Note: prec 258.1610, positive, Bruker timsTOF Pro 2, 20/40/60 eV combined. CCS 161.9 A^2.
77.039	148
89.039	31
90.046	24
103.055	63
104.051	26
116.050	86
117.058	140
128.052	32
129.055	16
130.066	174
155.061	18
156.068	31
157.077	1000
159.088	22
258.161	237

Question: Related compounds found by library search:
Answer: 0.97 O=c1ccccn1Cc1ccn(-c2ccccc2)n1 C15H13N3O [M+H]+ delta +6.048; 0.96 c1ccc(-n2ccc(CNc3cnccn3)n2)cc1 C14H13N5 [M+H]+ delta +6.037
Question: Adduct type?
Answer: [M+H]+
Question: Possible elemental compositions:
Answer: C15H19N3O (+3.5 ppm), C10H19F4N3 (+8.6 ppm), C12H23N3OS (-9.6 ppm); 9 CHNOPSFCl formulas within 10 ppm
Question: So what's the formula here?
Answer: C15H19N3O
Question: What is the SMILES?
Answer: c1cccc(-n2ccc(CN3CCC(OC)C3)n2)c1
